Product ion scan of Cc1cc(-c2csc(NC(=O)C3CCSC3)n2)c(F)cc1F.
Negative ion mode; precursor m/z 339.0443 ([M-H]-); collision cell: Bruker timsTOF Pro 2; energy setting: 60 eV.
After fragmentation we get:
205.024: 100;
155.029: 78;
204.017: 47;
101.008: 33;
159.036: 24;
109.041: 12;
139.029: 9;
87.027: 8;
185.018: 7;
178.012: 6;
184.010: 5;
165.006: 4;
73.012: 3;
158.007: 3;
183.008: 3;
121.040: 2
